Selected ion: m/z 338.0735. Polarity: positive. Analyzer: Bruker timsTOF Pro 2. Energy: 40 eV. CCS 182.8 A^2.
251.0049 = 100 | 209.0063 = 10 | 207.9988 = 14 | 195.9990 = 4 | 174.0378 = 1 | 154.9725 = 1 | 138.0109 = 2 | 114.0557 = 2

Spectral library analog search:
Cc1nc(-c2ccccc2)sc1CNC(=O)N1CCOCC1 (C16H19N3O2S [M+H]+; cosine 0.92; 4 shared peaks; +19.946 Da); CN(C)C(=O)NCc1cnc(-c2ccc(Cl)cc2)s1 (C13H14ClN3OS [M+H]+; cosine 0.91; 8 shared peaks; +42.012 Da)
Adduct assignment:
[M+H]+
What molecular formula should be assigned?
C15H16ClN3O2S
Which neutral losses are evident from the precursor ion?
C4H9NO (morpholine) to 251.0049
Resolved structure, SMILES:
O=C(NCc1cnc(-c2ccc(Cl)cc2)s1)N1CCOCC1
